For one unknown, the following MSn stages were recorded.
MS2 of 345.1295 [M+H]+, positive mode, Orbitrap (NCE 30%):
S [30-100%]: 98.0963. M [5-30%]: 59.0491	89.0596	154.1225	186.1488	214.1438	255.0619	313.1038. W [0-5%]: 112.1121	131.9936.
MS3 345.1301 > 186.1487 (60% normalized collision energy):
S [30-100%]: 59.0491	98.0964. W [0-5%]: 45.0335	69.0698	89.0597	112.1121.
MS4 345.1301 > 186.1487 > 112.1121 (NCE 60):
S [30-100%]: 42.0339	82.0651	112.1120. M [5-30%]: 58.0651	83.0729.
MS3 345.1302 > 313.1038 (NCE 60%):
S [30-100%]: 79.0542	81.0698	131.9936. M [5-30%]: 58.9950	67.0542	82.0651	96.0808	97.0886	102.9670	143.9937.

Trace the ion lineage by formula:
C15H25N2O3S2+ -(C5H5NOS2)-> C10H20NO2+ -(C3H6O2)-> C7H14N+
C15H25N2O3S2+ -(CH4O)-> C14H21N2O2S2+
{"formula": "C15H24N2O3S2", "smiles": "N1(C(=O)C(COC)OC)CCC(CSc2nc(C)cs2)CC1"}
